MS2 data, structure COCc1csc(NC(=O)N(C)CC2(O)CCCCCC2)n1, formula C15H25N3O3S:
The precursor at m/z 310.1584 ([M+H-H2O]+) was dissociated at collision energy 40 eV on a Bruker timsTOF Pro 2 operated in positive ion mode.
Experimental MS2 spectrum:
138.9965 [100] [C5H3N2OS+]  107.0862 [42] [C8H11+]  79.0545 [27] [C6H7+]  109.1015 [17] [C8H13+]  140.1444 [14] [C9H18N+]  113.0179 [13] [C4H5N2S+]  166.1236 [7] [C10H16NO+]  67.0545 [6] [C5H7+]
CCS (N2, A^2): 174.6
